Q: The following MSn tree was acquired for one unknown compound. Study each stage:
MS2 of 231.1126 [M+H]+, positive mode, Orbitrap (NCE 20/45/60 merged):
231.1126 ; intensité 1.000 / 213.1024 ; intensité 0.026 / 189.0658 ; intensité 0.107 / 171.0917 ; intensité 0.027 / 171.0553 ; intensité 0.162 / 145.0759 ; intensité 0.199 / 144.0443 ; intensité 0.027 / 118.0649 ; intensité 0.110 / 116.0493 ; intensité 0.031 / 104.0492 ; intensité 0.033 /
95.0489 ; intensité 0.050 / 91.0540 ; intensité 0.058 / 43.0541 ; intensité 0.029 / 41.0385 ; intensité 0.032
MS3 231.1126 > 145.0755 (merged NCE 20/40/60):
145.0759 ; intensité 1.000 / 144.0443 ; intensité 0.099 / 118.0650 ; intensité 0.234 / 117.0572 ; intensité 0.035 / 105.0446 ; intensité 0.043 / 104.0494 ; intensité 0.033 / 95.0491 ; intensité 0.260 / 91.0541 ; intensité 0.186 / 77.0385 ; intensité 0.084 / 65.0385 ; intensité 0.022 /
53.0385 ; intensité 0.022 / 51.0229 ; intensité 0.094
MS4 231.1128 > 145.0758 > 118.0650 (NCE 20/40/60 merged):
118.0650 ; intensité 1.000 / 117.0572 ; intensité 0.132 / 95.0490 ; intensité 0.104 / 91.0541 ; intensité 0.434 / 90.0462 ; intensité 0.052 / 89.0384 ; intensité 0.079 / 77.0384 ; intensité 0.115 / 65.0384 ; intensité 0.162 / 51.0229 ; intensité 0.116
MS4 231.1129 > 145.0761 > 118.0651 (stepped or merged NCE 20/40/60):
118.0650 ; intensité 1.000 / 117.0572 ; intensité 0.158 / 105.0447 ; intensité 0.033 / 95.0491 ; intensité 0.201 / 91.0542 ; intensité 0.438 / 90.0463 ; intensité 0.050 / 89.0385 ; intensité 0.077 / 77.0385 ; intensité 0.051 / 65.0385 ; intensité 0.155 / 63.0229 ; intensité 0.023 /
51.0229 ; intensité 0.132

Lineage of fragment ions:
C13H15N2O2+ -(C4H6O2)-> C9H9N2+ -(CHN)-> C8H8N+
C13H15N2O2+ -(C4H6O2)-> C9H9N2+ -(CHN)-> C8H8N+
What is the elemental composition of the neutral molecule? C13H14N2O2
What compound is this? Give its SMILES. CC(C)c1nn(-c2ccccc2)cc1C(=O)O
